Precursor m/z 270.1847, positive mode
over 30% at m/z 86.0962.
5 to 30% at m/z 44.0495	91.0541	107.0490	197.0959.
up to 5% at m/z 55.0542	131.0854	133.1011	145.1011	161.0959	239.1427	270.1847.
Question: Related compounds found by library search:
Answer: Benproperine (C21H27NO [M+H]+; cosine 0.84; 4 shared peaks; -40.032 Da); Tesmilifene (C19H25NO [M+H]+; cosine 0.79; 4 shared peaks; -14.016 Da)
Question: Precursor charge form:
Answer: [M+H]+
Question: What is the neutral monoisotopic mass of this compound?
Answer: 269.1780
Question: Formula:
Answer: C18H23NO
Question: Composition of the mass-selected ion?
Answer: C18H24NO+
Question: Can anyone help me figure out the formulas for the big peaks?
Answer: 91.0541 C7H7+; 86.0962 C5H12N+; 44.0495 C2H6N+
Question: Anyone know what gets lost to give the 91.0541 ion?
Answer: C11H17NO
Question: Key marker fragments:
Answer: 91.0541 = benzyl/tropylium
Question: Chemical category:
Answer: Diphenylmethanes
Question: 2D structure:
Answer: CNCCCCOc1ccccc1Cc1ccccc1
Question: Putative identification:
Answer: Bifemelane
Question: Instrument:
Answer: Orbitrap ID-X
Question: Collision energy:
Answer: NCE 30
